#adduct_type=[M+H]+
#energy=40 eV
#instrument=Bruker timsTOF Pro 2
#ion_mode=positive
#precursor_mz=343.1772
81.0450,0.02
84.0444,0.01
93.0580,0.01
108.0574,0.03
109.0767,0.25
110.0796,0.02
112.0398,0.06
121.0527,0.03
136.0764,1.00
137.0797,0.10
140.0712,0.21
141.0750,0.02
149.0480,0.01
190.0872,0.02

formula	C18H22N4O3
groups	amide; lactam; methoxy; benzene ring; pyrazole
smiles	COc1ccc(N2CC(C(=O)NCCCn3cccn3)CC2=O)cc1
